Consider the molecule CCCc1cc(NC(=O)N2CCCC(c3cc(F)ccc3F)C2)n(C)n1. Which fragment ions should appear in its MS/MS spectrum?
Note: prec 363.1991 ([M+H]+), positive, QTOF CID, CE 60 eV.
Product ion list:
          Peak m/z  RelativeIntensity         Annotation
            81.045                  3            C4H5N2+
            83.024                  2           C3H3N2O+
            96.056                  8            C4H6N3+
           122.035                  8           C5H4N3O+
           124.051                100           C5H6N3O+
           127.036                 35            C7H5F2+
           133.045                  3             C9H6F+
           136.051                  4           C6H6N3O+
           137.059                 18           C6H7N3O+
           153.051                  6            C9H7F2+
           164.044                  2           C10H6F2+
           166.098                 62          C8H12N3O+
